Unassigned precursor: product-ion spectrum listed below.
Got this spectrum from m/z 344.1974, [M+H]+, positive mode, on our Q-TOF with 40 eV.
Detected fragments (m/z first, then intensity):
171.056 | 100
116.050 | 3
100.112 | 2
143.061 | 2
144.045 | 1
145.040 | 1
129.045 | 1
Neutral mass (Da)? 343.1896
Looking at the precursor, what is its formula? C19H26N3O3+
Assigned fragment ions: 171.056 C10H7N2O+
How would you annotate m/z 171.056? C10H7N2O+
Identify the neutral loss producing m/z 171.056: C9H19NO2
What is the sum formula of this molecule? C19H25N3O3
Anyone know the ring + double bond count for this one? 9
Substructures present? ester; amide; benzene ring; pyrazole
Tentative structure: CC(OC(=O)c1cnn(-c2ccccc2)c1)C(=O)N(C(C)C)C(C)C
